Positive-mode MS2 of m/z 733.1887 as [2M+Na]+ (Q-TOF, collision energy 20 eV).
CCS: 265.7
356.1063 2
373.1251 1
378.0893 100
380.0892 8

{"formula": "C18H17N3O3S", "precursor_ion": "C36H34N6NaO6S2+"}
